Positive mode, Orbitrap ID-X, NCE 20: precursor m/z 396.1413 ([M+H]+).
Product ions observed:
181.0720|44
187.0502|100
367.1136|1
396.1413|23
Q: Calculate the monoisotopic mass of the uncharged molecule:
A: 395.1342
Q: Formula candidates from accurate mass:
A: C18H17N7O4 (-0.5 ppm), C20H20F3NO4 (-1.1 ppm), C10H22Cl2F3N9 (+3.3 ppm); 68 CHNOPSFCl formulas within 5 ppm
Q: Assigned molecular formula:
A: C18H17N7O4
Q: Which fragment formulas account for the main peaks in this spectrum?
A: 187.0502 C10H7N2O2+, 181.0720 C7H9N4O2+
Q: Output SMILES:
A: C(NC(=O)c1ccc(-n2cc[nH]c2=O)cc1)C1(c2nccn2C)NC(=O)NC1=O
